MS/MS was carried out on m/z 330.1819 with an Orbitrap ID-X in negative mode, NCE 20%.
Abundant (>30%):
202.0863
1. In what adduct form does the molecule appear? [M-H]-
2. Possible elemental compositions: C14H29F3NO2P (+1.1 ppm), C18H25N3O3 (-1.3 ppm), C11H22FN9O2 (+3.4 ppm); 14 CHNOPSFCl formulas within 5 ppm
3. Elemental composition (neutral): C18H25N3O3
4. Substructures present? lactam; urea; benzene ring; piperazine
5. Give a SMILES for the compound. CCOc1ccc(C2CC2NC(=O)N2CC(=O)N(C)C(C)C2)cc1
